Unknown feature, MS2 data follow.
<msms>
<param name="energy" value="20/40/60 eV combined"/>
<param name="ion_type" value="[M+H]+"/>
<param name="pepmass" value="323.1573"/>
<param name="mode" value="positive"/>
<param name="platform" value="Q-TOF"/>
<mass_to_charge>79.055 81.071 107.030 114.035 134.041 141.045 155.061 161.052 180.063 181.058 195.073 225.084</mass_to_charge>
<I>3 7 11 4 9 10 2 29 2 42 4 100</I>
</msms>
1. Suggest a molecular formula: C17H20F2N2O2
2. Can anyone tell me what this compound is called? 2-(difluoromethyl)-6-{3,7-dioxa-10-azaspiro[5.6]dodecan-10-yl}benzonitrile
3. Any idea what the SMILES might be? C1COC2(CCOCC2)CCN1c1cccc(C(F)F)c1C#N
